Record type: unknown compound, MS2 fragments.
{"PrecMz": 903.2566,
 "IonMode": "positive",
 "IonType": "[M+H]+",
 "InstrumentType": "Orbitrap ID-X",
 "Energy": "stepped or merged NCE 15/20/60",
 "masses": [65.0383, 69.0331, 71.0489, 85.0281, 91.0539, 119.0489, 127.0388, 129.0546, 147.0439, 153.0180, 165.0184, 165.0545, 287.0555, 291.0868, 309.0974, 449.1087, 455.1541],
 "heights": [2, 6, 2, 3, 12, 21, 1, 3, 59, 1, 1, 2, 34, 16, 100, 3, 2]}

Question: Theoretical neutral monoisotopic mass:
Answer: 902.2481
Question: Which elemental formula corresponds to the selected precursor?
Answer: C42H47O22+
Question: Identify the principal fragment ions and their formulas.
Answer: 309.0974 C15H17O7+; 291.0868 C15H15O6+; 287.0555 C15H11O6+; 147.0439 C9H7O2+; 119.0489 C8H7O+; 91.0539 C7H7+; 85.0281 C4H5O2+; 69.0331 C4H5O+
Question: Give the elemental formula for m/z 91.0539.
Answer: C7H7+
Question: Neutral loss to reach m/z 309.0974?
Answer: C27H30O15
Question: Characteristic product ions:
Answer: 147.0439 = coumaroyl acylium, 91.0539 = benzyl/tropylium
Question: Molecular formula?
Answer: C42H46O22
Question: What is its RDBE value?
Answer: 20
Question: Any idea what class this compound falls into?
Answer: Flavonoid glycosides
Question: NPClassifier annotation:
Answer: Shikimates and Phenylpropanoids / Flavonoids / Flavonols
Question: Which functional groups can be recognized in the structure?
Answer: ester, phenol, alcohol, glycoside, benzene ring
Question: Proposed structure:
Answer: CC1OC(OC2C(Oc3c(-c4ccc(O)cc4)oc4cc(OC5OC(CO)C(O)C(O)C5OC(=O)C=Cc5ccc(O)cc5)cc(O)c4c3=O)OC(CO)C(O)C2O)C(O)C(O)C1O
